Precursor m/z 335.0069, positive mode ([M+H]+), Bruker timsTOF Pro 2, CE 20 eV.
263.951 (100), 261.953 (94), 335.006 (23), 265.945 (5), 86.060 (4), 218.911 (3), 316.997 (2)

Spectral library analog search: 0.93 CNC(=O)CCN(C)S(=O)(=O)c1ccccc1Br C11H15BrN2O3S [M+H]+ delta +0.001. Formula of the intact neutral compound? C11H15BrN2O3S. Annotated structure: CNC(=O)CCN(C)S(=O)(=O)c1cccc(Br)c1.
